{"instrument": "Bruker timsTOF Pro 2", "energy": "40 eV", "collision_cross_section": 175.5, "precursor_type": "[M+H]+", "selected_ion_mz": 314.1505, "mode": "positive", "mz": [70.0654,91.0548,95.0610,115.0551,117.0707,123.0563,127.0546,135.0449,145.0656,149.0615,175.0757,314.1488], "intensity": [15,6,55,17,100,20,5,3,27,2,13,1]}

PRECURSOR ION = C17H20N3O3+
FORMULA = C17H19N3O3
RDBE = 10
GROUPS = amide; benzene ring; pyrrolidine; pyrazole
SMILES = Cn1cc(CC(=O)N2CCCC2c2ccc3c(c2)OCO3)cn1
